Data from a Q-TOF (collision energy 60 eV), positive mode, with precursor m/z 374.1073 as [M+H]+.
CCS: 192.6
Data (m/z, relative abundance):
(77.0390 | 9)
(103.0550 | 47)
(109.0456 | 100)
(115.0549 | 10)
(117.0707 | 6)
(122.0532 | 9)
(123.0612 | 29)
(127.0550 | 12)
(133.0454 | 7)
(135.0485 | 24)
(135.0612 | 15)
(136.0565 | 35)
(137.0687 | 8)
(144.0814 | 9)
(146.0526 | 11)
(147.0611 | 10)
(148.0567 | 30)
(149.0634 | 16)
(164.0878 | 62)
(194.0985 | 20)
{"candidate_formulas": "C19H17ClFN3O2 (+1.9 ppm), C10H18F6N3O3P (+2.8 ppm), C12H19F3N3O5P (-3.8 ppm); 114 CHNOPSFCl formulas within 10 ppm", "formula": "C19H17ClFN3O2", "fragments": "194.0985 C11H13FNO+; 164.0878 C10H11FN+; 149.0634 C9H8FN+; 148.0567 C9H7FN+; 136.0565 C8H7FN+; 135.0485 C8H6FN+; 123.0612 C8H8F+; 109.0456 C7H6F+", "smiles": "Fc1ccccc1C1CN(Cc2nc(-c3cccc(Cl)c3)no2)CCO1"}
